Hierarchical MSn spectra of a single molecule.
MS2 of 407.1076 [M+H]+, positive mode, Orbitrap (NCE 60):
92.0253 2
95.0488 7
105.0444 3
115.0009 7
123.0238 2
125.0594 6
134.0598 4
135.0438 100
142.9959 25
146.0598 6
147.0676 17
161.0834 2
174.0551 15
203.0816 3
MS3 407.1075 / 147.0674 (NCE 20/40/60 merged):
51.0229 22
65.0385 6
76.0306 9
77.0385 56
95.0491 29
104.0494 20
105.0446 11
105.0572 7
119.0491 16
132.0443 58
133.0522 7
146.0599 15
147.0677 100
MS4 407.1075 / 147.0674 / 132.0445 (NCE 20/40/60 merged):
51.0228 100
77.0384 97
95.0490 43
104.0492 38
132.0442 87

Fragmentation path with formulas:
C19H20FN2O5S+, minus C10H11FNO4S gives C9H9NO+, minus CH3 gives C8H6NO+
1. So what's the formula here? C19H19FN2O5S
2. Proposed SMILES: COCCNc1oc(-c2ccc(OC)cc2)nc1S(=O)(=O)c1ccc(F)cc1
